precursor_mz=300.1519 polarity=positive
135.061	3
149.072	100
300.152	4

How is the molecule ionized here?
[M+H]+
Exact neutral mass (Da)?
299.1434
Write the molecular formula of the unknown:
C17H18FN3O
MS2 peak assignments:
149.072 C8H9N2O+
Can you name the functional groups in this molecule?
amide; benzene ring; pyrazole; aryl fluoride
Predicted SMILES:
Cn1nc(C(=O)NC2CC2c2cccc(F)c2)cc1C1CC1
Instrument:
Bruker timsTOF Pro 2
Energy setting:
20 eV
